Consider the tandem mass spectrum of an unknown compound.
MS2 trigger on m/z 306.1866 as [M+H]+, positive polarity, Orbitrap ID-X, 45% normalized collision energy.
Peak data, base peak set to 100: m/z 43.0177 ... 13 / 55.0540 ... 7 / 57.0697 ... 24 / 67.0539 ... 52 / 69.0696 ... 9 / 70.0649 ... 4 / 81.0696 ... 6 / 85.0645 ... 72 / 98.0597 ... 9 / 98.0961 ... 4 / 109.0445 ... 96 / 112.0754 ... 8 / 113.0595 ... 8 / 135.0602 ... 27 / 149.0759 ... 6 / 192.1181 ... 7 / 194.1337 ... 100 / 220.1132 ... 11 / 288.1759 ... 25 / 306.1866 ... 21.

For [M+H]+ the neutral molecule weighs 306.1866 - 1.0073 = 305.1793.
Tolerance 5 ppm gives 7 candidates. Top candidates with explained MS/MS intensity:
C18H24FNO2 +0.7 ppm, 100%
C11H24FN7S -1.5 ppm, 42%
C8H22F3N7O2 +2.0 ppm, 33%
C15H25F2NO3 -3.0 ppm, 49%
C21H23NO +4.5 ppm, 43%
C18H24FNO2 was retained as the molecular formula: +0.7 ppm, RDBE 7, best fragment agreement.
What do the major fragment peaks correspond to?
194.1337 C12H17FN+, loss of C6H8O2
135.0602 C9H8F+, loss of C9H17NO2
109.0445 C7H6F+, loss of C11H19NO2; fluorobenzyl
85.0645 C5H9O+, loss of C13H16FNO
67.0539 C5H7+, loss of C13H18FNO2
What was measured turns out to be C1CCN(C(=O)C2CCOCC2)CC(c2ccc(F)cc2)C1, i.e. C18H24FNO2.
Note: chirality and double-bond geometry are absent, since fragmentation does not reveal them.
